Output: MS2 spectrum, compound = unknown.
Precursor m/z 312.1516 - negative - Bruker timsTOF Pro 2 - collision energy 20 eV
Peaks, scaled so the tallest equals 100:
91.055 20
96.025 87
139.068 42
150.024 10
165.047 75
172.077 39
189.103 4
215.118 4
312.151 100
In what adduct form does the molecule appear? [M-H]-. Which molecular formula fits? C18H20FN3O. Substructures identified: urea; benzene ring; pyridine; aryl fluoride. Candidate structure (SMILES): CC(NC(=O)NCC1CC1c1ccccc1)c1cncc(F)c1.
